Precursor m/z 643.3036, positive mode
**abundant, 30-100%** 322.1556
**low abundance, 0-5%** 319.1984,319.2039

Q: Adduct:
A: [2M+H]+
Q: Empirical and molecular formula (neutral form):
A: C19H19N3O2
Q: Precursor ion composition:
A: C38H39N6O4+
Q: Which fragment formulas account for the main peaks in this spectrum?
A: 322.1556 C19H20N3O2+
Q: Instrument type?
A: Bruker timsTOF Pro 2
Q: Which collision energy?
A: 20 eV
Q: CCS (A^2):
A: 254.2
